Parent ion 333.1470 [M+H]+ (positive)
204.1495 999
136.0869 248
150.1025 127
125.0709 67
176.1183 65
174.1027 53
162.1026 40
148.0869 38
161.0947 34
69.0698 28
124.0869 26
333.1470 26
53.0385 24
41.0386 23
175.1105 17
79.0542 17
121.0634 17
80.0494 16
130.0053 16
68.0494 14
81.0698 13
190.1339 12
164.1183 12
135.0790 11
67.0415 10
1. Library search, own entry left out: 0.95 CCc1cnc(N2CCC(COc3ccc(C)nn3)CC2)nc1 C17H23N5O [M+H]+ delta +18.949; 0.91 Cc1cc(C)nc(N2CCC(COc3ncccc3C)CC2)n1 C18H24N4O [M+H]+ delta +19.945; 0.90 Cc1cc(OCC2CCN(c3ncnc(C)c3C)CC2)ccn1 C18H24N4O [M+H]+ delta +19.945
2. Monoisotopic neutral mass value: 332.1404
3. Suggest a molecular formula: C17H21ClN4O
4. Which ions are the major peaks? 204.1495 C12H18N3+, 176.1183 C10H14N3+, 174.1027 C10H12N3+, 150.1025 C8H12N3+, 136.0869 C7H10N3+
5. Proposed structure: CCc1cnc(N2CCC(COc3ccncc3Cl)CC2)nc1
6. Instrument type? Orbitrap ID-X, MSn scans merged into one pseudo-MS2
7. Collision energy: merged NCE 15/20/40/60
